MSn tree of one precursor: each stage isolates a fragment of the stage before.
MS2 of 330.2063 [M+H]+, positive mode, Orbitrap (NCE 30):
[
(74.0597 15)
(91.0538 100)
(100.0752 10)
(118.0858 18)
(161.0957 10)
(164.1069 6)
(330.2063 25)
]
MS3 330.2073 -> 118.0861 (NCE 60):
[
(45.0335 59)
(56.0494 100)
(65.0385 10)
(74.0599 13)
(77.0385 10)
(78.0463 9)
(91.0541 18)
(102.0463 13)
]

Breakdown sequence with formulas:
C20H28NO3+ -(C15H16O)-> C5H12NO2+
Question: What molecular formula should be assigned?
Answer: C20H27NO3
Question: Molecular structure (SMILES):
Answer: Cc1ccc(OCC(O)CN(CCO)Cc2ccccc2)c(C)c1
